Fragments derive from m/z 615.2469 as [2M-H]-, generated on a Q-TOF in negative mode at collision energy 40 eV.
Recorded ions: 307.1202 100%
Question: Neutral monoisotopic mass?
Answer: 308.1273
Question: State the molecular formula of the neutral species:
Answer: C17H16N4O2
Question: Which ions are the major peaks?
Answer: 307.1202 C17H15N4O2-
